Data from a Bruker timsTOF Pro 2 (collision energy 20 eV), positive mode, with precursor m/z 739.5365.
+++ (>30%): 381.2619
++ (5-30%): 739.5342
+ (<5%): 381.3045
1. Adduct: [2M+Na]+
2. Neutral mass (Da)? 358.2733
3. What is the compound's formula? C21H34N4O
4. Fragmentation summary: 381.2619 C21H34N4NaO+
5. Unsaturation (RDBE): 7
